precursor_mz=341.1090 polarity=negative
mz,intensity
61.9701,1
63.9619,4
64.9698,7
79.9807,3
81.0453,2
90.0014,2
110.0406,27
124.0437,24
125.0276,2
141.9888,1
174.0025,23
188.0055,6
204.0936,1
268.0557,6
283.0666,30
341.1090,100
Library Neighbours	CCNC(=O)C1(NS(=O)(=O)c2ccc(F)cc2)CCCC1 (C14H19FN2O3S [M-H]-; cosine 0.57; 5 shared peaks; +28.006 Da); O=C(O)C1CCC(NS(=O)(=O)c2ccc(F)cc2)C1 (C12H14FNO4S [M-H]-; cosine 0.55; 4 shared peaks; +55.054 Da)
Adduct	[M-H]-
Formula	C14H19FN4O3S
Precursor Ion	C14H18FN4O3S-
Fragments	283.0666 C11H12FN4O2S-, 124.0437 C3H10NO2S-, 110.0406 C6H5FN-
Groups	alcohol, aniline nitrogen, sulfonamide, benzene ring, pyrazole, aryl fluoride
Smiles	CC(CO)NS(=O)(=O)c1cc(F)ccc1NCc1ccn(C)n1
Instrument	Orbitrap ID-X
Collision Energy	NCE 20/45/60 merged
